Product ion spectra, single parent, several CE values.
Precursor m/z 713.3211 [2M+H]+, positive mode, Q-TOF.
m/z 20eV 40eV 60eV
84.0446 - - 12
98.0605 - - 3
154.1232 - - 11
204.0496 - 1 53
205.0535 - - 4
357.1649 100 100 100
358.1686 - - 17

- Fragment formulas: 204.0496 C6H5F3N5+, 154.1232 C9H16NO+, 84.0446 C4H6NO+
- What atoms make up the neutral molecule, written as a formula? C15H19F3N6O
- Proposed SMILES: FC(F)(F)c1cc(NC2CCC(=O)NC2C(C)(C)C)n2ncnc2n1
- So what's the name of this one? (5R,6S)-6-tert-butyl-5-{[5-(trifluoromethyl)-[1,2,4]triazolo[1,5-a]pyrimidin-7-yl]amino}piperidin-2-one
